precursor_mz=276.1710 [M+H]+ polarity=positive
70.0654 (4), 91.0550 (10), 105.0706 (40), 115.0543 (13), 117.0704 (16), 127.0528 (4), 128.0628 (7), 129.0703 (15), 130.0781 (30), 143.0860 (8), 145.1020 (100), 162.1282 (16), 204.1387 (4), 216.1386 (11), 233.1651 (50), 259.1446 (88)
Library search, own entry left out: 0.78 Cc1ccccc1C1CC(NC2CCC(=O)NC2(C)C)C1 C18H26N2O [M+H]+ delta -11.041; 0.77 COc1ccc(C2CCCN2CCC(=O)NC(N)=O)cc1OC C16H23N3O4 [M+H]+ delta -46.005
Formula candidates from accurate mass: C8H21N9S (-1.2 ppm), C15H21N3O2 (+1.3 ppm), C8H18FN9O (+6.9 ppm); 8 CHNOPSFCl formulas within 10 ppm
Best-fit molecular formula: C15H21N3O2
Annotate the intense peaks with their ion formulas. 259.1446 C15H19N2O2+; 233.1651 C14H21N2O+; 162.1282 C11H16N+; 145.1020 C11H13+; 130.0781 C10H10+; 129.0703 C10H9+; 117.0704 C9H9+; 105.0706 C8H9+
Please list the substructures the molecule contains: amide, urea, benzene ring, pyrrolidine
Structure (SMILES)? N(CCC(=O)N1CCCC1c1cccc(C)c1)C(N)=O
Which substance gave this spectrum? {3-[2-(3-methylphenyl)pyrrolidin-1-yl]-3-oxopropyl}urea
Instrument: Bruker timsTOF Pro 2
Energy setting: 20/40/60 eV combined
CCS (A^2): 166.8
